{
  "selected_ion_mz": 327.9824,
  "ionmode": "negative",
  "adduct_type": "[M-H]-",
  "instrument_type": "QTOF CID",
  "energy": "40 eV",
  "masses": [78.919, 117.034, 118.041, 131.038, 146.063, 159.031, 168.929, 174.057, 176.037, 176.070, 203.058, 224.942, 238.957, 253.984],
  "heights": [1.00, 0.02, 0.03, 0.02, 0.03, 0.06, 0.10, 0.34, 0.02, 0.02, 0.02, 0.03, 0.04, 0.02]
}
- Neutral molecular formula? C12H12BrNO5
- Elemental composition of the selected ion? C12H11BrNO5-
- Major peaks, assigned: 174.057 C10H8NO2-; 168.929 C6H2BrO-; 78.919 Br-
- RDB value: 7
- Deduced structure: CC(C(=O)O)N(C)C(=O)c1cc(Br)c2c(c1)OCO2
- Compound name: 2-[1-(7-bromo-1,3-dioxaindan-5-yl)-N-methylformamido]propanoic acid
